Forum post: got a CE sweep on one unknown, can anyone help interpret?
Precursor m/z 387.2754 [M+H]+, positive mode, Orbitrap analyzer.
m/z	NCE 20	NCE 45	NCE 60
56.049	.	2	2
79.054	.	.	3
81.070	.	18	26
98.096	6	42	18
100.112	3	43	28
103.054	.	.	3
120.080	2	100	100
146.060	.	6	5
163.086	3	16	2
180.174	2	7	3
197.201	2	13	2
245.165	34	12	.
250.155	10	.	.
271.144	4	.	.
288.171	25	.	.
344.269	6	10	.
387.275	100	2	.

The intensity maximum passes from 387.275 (C22H35N4O2+) at low energy to 120.080 (C8H10N+) at high energy.
Fragments	344.269 C21H34N3O+, 288.171 C16H22N3O2+, 250.155 C13H20N3O2+, 245.165 C15H21N2O+, 197.201 C12H25N2+, 163.086 C9H11N2O+, 120.080 C8H10N+, 100.112 C6H14N+
Formula	C22H34N4O2
Smiles	CC1CCN(C2CCC(NC(=O)C(Cc3ccccc3)NC(N)=O)CC2)CC1
